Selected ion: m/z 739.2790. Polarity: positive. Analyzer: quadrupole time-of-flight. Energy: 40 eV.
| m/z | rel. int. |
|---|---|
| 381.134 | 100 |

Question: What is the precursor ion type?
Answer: [2M+Na]+
Question: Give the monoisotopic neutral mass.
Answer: 358.1441
Question: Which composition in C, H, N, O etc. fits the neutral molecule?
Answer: C18H19FN4O3
Question: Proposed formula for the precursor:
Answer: C36H38F2N8NaO6+
